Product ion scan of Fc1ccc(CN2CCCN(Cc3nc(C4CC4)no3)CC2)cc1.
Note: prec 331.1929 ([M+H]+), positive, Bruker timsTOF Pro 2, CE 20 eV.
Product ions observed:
221.146 = 1.00 (C13H18FN2+)
331.194 = 0.56 (C18H24FN4O+)
176.144 = 0.53
158.061 = 0.17
109.045 = 0.02 (C7H6F+)
CCS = 176.3
